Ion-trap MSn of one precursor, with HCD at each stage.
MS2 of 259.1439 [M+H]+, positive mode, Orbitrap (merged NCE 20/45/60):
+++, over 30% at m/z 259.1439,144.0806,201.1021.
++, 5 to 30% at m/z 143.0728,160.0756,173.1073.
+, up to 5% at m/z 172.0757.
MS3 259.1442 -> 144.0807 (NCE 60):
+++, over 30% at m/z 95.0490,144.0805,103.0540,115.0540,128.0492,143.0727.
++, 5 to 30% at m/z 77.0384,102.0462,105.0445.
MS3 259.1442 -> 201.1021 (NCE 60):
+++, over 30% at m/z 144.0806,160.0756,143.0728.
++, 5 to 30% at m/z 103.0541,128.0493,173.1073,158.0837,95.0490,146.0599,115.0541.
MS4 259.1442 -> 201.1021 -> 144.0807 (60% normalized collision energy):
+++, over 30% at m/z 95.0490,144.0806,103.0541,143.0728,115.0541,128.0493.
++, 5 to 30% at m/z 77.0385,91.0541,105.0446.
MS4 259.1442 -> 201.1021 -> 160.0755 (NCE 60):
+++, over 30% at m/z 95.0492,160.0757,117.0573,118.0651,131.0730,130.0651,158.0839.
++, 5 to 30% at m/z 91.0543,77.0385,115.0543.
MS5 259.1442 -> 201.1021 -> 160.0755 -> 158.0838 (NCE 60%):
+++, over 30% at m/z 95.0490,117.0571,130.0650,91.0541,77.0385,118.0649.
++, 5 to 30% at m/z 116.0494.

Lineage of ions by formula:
C15H19N2O2+ -(C5H9NO2)-> C10H10N+
C15H19N2O2+ -(C3H6O)-> C12H13N2O+ -(C2H3NO)-> C10H10N+
C15H19N2O2+ -(C3H6O)-> C12H13N2O+ -(C2H3N)-> C10H10NO+
1. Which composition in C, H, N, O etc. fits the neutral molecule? C15H18N2O2
2. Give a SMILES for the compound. Cc1cc(C(=O)N(C)C(C)CO)c2ccccc2n1
